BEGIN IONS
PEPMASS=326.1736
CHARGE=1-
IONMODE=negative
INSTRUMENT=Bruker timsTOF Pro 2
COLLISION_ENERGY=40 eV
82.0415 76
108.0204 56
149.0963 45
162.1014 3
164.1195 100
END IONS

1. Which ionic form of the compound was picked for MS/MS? [M-H]-
2. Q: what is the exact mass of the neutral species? 327.1808
3. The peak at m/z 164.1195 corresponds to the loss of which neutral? C7H6N4O
4. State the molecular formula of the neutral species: C16H21N7O
5. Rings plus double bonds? 10
6. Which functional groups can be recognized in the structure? nitrile, urea, pyrazole
7. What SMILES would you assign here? Cn1nc(C2CCCC2)cc1NC(=O)Nc1ccn(CCC#N)n1
